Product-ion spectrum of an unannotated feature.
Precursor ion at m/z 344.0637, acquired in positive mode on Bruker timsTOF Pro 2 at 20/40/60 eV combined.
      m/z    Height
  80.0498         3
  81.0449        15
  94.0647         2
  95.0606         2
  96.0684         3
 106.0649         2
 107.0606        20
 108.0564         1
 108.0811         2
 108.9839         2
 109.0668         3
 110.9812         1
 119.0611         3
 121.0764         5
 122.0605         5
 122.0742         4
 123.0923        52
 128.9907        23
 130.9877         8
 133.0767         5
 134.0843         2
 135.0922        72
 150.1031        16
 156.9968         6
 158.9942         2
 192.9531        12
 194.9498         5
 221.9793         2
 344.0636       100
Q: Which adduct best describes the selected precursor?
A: [M+H]+
Q: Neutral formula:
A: C14H15ClFN3O2S
Q: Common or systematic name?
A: 2-chloro-5-fluoro-N-({4H,5H,6H,7H-pyrazolo[1,5-a]pyridin-3-yl}methyl)benzene-1-sulfonamide
Q: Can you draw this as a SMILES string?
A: O=S(=O)(NCc1cnn2c1CCCC2)c1cc(F)ccc1Cl
